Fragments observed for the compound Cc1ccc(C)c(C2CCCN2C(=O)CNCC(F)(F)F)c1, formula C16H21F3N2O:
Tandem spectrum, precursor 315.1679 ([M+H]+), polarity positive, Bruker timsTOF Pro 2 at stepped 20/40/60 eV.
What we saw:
Minor, up to 5% | 128.0626 209.0902
Moderate, 5 to 30% | 70.0656 91.0549 92.0313 105.0707 115.0551 117.0704 119.0864 129.0707 131.0863 144.0942
Major, over 30% | 112.0377 159.1178 176.1442 315.1685
